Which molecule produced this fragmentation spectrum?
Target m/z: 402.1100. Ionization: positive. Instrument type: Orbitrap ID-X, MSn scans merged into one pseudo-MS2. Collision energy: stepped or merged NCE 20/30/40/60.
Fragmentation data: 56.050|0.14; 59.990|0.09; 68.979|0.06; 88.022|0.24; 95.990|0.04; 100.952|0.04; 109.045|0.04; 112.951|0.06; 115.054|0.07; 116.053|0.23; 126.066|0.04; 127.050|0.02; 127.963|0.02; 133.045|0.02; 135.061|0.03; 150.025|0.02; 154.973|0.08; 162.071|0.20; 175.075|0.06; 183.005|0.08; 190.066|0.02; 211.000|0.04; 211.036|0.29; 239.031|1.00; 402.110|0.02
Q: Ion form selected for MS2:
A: [M+H-H2O]+
Q: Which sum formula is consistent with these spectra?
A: C20H22FN3O2S2
Q: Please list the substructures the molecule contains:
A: amide; alcohol; benzene ring; pyrrolidine; thiophene; thiazole; aryl fluoride
Q: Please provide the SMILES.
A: CCN(CC)c1nc2sc(C(=O)N3CCC(O)(c4ccc(F)cc4)C3)cc2s1
